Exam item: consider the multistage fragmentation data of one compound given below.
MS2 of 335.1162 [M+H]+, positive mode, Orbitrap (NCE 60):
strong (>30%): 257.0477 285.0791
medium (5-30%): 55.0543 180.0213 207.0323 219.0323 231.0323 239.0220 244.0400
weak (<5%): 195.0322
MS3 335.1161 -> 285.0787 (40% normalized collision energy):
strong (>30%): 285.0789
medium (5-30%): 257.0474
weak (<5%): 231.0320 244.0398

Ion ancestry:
C17H20ClN2O3+ -(CH6O2)-> C16H14ClN2O+
{"formula": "C17H19ClN2O3", "class": "Quinolines and derivatives / Quinolones and derivatives", "name": "METHYL 8-CHLORO-4-(CYCLOHEXYLAMINO)-2-OXO-1,2-DIHYDROQUINOLINE-3-CARBOXYLATE", "smiles": "O=C(OC)c1c(NC2CCCCC2)c2cccc(Cl)c2[nH]c1=O"}
